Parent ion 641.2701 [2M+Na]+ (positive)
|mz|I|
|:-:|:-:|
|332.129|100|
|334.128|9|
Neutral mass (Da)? 309.1399
Elemental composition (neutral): C16H23NO3S
Label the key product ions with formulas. 332.129 C16H23NNaO3S+
Equivalents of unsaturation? 6
Instrument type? Bruker timsTOF Pro 2
Energy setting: stepped 20/40/60 eV
CCS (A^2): 258.0
